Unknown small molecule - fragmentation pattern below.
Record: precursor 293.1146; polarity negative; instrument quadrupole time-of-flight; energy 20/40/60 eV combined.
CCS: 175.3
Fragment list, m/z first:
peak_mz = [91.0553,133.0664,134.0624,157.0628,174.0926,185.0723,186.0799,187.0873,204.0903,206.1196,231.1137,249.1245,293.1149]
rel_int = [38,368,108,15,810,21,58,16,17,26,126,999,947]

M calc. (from [M-H]-): 293.1146 + 1.0073 = 294.1219 Da
Within 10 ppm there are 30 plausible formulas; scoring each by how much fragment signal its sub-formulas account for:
C14H18N2O5 +1.0 ppm, 100%
C12H20F2N2O2S +1.8 ppm, 65%
C8H19N6O4P +4.5 ppm, 100%
C9H18F4N2O4 +5.5 ppm, 84%
C12H17F3N2O3 +9.3 ppm, 65%
Coverage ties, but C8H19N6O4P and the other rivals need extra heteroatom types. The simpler C14H18N2O5 is right (+1.0 ppm; RDBE 7).
Product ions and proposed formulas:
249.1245 C13H17N2O3-, loss of carbon dioxide (CO2)
231.1137 C13H15N2O2-, loss of CH2O3
186.0799 C11H10N2O-, loss of C3H7O4
174.0926 C11H12NO-, loss of C3H5NO4
134.0624 C8H8NO-, loss of C6H9NO4
91.0553 C7H7-, loss of C7H10N2O5
Fragment-to-structure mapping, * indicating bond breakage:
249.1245 *c1cc(C(=O)NC(C)(COC)C(N)=O)ccc1C
134.0624 *NC(=O)c1ccc(C)c(*)c1
91.0553 *c1ccc(C)c(*)c1
Structure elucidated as c1cc(C)c(C(=O)O)cc1C(=O)NC(C)(COC)C(N)=O; its formula is C14H18N2O5.
A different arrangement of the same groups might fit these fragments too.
